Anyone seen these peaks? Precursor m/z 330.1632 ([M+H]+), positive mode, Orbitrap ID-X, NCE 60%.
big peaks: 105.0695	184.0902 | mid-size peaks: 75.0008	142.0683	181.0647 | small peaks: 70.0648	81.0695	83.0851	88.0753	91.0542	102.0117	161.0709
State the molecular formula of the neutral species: C18H23N3OS
Groups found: amide; benzene ring
What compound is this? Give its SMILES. CC(CC(=O)Nc1nnc(C2CCCCC2)s1)c1ccccc1
Compound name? N-(5-cyclohexyl-1,3,4-thiadiazol-2-yl)-3-phenylbutanamide
